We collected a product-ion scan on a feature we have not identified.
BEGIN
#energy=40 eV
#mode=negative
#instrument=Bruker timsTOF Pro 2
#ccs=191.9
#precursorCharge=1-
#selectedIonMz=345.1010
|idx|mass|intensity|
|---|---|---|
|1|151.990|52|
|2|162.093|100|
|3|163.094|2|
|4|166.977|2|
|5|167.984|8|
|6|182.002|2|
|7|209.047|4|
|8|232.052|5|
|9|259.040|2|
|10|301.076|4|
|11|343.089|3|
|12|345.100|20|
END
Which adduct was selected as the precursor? [M-H]-. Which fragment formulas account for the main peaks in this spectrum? 301.076 C16H14ClN2O2-; 232.052 C13H11ClNO-; 167.984 C7H3ClNO2-; 162.093 C10H12NO-; 151.990 C7H3ClNO-. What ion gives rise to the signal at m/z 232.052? C13H11ClNO-. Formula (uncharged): C18H19ClN2O3. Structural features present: amide, methoxy, benzene ring, aryl chloride. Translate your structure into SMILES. COc1ccc(Cl)c(NC(=O)c2ccc(C(=O)NC(C)C)cc2)c1.
